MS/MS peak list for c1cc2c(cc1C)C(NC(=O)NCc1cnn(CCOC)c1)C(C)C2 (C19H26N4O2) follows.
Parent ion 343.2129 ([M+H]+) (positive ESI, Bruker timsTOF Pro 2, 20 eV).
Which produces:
343.2138:9 199.1195:5 145.1015:35 139.0870:11 127.0875:100
Ion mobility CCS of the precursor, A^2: 193.8
